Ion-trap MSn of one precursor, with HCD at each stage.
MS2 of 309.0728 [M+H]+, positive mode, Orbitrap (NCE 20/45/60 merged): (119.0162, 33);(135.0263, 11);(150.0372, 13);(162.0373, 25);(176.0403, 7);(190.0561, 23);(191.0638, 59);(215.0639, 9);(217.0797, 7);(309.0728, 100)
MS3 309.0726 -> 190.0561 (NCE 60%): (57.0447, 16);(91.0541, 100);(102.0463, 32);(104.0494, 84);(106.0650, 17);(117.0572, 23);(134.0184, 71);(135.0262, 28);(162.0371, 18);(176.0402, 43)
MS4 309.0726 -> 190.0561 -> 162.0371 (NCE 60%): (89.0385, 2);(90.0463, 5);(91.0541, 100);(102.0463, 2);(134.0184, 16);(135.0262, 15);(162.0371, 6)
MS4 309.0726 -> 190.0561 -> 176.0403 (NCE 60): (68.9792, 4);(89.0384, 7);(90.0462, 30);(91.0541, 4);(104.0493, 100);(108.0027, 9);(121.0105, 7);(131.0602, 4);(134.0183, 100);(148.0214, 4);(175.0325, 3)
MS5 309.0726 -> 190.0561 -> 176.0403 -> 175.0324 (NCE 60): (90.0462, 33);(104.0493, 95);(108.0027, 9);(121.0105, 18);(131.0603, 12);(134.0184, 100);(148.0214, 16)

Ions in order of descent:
C14H17N2O2S2+ -(C4H7O2S)-> C10H10N2S+ -(CH2N)-> C9H8NS+
C14H17N2O2S2+ -(C4H7O2S)-> C10H10N2S+ -(CH2)-> C9H8N2S+ -(H)-> C9H7N2S+
FORMULA	C14H16N2O2S2
SMILES	CN(c1nc(-c2ccccc2)cs1)C1CCS(=O)(=O)C1
